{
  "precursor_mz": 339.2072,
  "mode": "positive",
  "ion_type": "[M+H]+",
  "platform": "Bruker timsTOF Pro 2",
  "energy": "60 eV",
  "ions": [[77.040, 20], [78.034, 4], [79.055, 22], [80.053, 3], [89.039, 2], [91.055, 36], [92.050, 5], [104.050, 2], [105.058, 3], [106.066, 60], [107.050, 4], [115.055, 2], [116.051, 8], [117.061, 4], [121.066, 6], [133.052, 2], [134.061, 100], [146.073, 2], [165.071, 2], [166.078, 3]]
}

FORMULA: C21H26N2O2
SMILES: COc1ccccc1C1CC(C)CCN1Cc1cccc(C(N)=O)c1
